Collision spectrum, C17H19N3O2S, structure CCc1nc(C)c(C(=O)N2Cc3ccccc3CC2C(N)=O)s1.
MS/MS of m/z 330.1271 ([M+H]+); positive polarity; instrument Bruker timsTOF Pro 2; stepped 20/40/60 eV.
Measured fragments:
0-5% at m/z 313.101 [C17H17N2O2S+]	115.054 [C9H7+]	73.011.
5-30% at m/z 285.106 [C16H17N2OS+]	132.081 [C9H10N+]	130.065 [C9H8N+]	128.053 [C6H10NS+]	113.030 [C5H7NS+]	70.995.
30-100% at m/z 330.127 [C17H20N3O2S+]	154.032 [C7H8NOS+]	126.037 [C6H8NS+].
CCS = 178.6
